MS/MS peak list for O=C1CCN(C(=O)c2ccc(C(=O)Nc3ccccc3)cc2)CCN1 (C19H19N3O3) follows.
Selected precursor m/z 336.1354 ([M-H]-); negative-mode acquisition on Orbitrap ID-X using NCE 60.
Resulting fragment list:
41.9981 100 CNO-
70.0294 3 C3H4NO-
92.0500 3 C6H6N-
118.0301 2 C7H4NO-
120.0452 9 C7H6NO-
146.0609 10 C9H8NO-
196.0768 8 C13H10NO-
217.0985 72 C12H13N2O2-
265.0985 5 C16H13N2O2-
